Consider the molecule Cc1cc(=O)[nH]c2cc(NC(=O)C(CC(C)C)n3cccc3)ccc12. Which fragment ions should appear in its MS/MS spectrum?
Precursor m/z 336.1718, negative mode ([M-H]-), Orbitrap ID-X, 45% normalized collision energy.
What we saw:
66.0343 462 C4H4N-
173.0711 999 C10H9N2O-
199.0503 348 C11H7N2O2-
227.1183 24 C14H15N2O-
269.1285 227 C16H17N2O2-
336.1708 404 C20H22N3O2-
